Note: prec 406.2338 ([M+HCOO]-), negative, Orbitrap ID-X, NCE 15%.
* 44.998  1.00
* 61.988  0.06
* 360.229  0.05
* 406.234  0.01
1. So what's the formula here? C20H31N3O3
2. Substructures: amide, methoxy, urea, benzene ring, piperidine
3. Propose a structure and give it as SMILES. O(C)c1ccc(CC2CCN(C(=O)NCCNC(=O)C(C)C)CC2)cc1
